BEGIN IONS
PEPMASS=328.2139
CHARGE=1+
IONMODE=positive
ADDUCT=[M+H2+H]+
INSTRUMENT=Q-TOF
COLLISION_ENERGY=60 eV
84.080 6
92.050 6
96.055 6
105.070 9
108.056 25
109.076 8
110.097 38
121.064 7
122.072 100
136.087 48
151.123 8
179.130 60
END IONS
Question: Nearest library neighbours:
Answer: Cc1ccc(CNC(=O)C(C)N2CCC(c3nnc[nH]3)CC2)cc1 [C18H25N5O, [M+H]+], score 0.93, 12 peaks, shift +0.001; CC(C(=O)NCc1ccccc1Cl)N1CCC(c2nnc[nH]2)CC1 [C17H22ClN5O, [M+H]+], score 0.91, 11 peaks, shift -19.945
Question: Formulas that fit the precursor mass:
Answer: C10H25ClFN9 (+1.3 ppm), C18H23N5O (+2.2 ppm), C12H25F2N5O3 (-4.8 ppm), C13H29FN3O3P (-6.4 ppm); 21 CHNOPSFCl formulas within 10 ppm
Question: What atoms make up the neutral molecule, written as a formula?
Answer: C18H23N5O
Question: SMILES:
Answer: c1cc(C2OCCC2CNCc2nc3ccccc3n2C)n(C)n1
